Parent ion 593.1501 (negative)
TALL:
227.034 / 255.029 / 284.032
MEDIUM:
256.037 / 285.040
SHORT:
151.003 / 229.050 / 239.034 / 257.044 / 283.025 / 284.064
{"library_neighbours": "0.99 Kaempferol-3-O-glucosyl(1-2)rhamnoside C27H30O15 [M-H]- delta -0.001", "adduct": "[M-H]-", "candidate_formulas": "C27H30O15 (-1.8 ppm), C26H27N8O5PS (+1.9 ppm), C19H33F6N2O8PS (-4.3 ppm), C32H31FO6S2 (+4.7 ppm); 451 CHNOPSFCl formulas within 5 ppm", "formula": "C27H30O15", "precursor_ion": "C27H29O15-", "diagnostic_ions": "151.003 = flavonoid A-ring RDA ion (1,3A-)", "np_class": "Shikimates and Phenylpropanoids; Flavonoids", "groups": "phenol; alcohol; glycoside; benzene ring", "smiles": "CC1OC(OC2C(Oc3c(-c4ccc(O)cc4)oc4cc(O)cc(O)c4c3=O)OC(CO)C(O)C2O)C(O)C(O)C1O", "name": "Kaempferol-3-glucorhamnoside", "instrument": "Orbitrap ID-X", "collision_energy": "NCE 60%"}
